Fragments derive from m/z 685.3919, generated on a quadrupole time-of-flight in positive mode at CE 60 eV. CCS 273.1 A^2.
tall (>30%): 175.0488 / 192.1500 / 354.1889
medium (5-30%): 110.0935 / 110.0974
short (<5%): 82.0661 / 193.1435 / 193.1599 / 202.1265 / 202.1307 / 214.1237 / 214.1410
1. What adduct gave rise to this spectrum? [2M+Na]+
2. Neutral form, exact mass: 331.2008
3. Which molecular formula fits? C17H25N5O2
4. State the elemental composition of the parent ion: C34H50N10NaO4+
5. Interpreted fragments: 192.1500 C11H18N3+, 175.0488 C7H8N2NaO2+, 110.0974 C7H12N+, 110.0935 C5H13NNa+
6. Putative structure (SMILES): Cc1cnn(CC2CCCCN2CCC(=O)Nc2cc(C)on2)c1
